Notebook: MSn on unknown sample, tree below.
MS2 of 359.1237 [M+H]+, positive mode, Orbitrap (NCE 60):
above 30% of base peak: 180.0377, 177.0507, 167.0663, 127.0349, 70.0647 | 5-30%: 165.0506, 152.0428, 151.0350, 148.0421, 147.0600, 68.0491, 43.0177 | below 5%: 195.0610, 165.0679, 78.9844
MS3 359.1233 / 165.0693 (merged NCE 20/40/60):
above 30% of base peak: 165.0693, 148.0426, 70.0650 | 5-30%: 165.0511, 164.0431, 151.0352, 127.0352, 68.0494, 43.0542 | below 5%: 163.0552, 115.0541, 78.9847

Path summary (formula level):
C16H21F2N2O3S+, minus C11H8F2O gives C5H13N2O2S+
Formula	C16H20F2N2O3S
Smiles	O=C(NC1CC(NS(C)(=O)=O)C1)C1CC1(C)c1ccc(F)c(F)c1
